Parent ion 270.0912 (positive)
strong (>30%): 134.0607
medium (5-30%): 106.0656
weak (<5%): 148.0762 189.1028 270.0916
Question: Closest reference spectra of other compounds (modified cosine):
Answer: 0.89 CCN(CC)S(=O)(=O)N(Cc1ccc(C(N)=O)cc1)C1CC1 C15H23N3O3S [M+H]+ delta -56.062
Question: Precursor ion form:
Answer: [M+H]+
Question: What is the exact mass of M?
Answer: 269.0834
Question: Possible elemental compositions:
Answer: C11H15N3O3S (+1.9 ppm), C9H17FNO5P (+4.0 ppm), C9H20NO4PS (-4.2 ppm), C16H12FNO2 (-4.8 ppm), C13H13F2NO3 (-9.0 ppm); 26 CHNOPSFCl formulas within 10 ppm
Question: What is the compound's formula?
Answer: C11H15N3O3S
Question: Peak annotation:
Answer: 189.1028 C11H13N2O+, 134.0607 C8H8NO+, 106.0656 C7H8N+
Question: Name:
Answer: 4-{[cyclopropyl(sulfamoyl)amino]methyl}benzamide
Question: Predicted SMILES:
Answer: NC(=O)c1ccc(CN(C2CC2)S(N)(=O)=O)cc1
Question: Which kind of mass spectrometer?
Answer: Bruker timsTOF Pro 2
Question: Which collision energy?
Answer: 20 eV
Question: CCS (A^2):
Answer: 165.8
